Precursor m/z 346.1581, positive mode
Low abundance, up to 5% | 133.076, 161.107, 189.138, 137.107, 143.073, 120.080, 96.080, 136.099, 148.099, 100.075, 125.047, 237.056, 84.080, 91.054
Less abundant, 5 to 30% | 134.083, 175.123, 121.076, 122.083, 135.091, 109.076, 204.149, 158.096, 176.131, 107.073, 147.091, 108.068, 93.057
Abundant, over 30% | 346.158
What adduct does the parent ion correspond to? [M+H]+
Possible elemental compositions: C18H23N3O2S (-0.8 ppm), C16H25FNO4P (+0.9 ppm), C18H20F5N (-2.2 ppm), C14H26ClF2NO4 (-3.0 ppm), C19H24NO3P (+4.2 ppm); 28 CHNOPSFCl formulas within 5 ppm
Chemical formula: C18H23N3O2S
Assigned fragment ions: 204.149 C12H18N3+; 175.123 C11H15N2+; 158.096 C11H12N+; 135.091 C8H11N2+; 134.083 C8H10N2+; 122.083 C7H10N2+; 121.076 C7H9N2+; 109.076 C6H9N2+
SMILES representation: Cc1cc(N2CCC(CNS(=O)(=O)c3ccccc3)CC2)ccn1
Which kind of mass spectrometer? Orbitrap ID-X
Energy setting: merged NCE 20/60
